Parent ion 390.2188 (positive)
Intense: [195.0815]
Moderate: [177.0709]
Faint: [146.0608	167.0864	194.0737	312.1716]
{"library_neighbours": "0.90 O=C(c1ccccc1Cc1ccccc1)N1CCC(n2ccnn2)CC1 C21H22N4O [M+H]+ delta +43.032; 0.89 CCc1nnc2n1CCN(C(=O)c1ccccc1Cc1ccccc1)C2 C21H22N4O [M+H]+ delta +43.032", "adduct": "[M+H]+", "candidate_formulas": "C13H30ClF2N7O2 (-0.6 ppm), C16H29ClFN7O (+2.3 ppm), C24H27N3O2 (+3.1 ppm), C21H31ClF3N (+4.7 ppm), C15H30F3N3O5 (-5.7 ppm); 64 CHNOPSFCl formulas within 10 ppm", "formula": "C24H27N3O2", "precursor_ion": "C24H28N3O2+", "fragments": "195.0815 C14H11O+, 177.0709 C14H9+", "smiles": "O=C(c1ccccc1Cc1ccccc1)N1CCC(c2ccnn2CCO)CC1", "name": "2-{5-[1-(2-benzylbenzoyl)piperidin-4-yl]-1H-pyrazol-1-yl}ethan-1-ol", "instrument": "Bruker timsTOF Pro 2", "collision_energy": "40 eV", "ccs": "196.6"}
